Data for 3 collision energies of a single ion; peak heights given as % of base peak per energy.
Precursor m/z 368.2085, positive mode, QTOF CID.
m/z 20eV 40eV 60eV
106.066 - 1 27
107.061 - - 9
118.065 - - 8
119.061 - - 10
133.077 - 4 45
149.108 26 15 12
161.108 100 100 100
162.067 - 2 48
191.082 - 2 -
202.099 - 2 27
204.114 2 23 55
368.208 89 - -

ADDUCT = [M+H]+
FRAGMENTS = 204.114 C11H14N3O+, 202.099 C11H12N3O+, 162.067 C8H8N3O+, 161.108 C10H13N2+, 149.108 C9H13N2+, 133.077 C8H9N2+, 106.066 C7H8N+
FORMULA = C20H25N5O2
SMILES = O=C(NCc1ccc(N2CCCC2)nc1)N1CCC(Oc2cccnc2)C1
